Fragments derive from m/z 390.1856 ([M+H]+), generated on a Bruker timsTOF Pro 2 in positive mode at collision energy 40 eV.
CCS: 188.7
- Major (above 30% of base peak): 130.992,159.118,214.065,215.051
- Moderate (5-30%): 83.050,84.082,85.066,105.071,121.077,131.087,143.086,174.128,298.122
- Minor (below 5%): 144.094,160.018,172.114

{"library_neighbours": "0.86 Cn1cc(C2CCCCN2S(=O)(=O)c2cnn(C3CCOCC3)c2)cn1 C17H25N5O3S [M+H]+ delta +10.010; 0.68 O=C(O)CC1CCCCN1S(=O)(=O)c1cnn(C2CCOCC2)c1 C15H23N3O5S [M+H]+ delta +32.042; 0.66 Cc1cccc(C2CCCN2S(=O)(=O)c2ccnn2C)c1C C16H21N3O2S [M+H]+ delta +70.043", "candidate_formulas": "C15H30F2NO6P (+1.1 ppm), C18H21F2N7O (+1.9 ppm), C20H27N3O3S (+2.6 ppm), C15H34Cl2N3O2P (+4.5 ppm); 89 CHNOPSFCl formulas within 10 ppm", "formula": "C20H27N3O3S", "fragments": "298.122 C13H20N3O3S+; 159.118 C12H15+; 131.087 C10H11+; 130.992 C3H3N2O2S+; 121.077 C7H9N2+; 105.071 C8H9+; 85.066 C5H9O+; 84.082 C5H10N+", "diagnostic_ions": "84.082 = tetrahydropyridinium (piperidine type)", "rdbe": "9", "groups": "sulfonamide; benzene ring; piperidine; pyrazole", "smiles": "Cc1ccc(C2CCCCN2S(=O)(=O)c2cnn(C3CCOCC3)c2)cc1"}
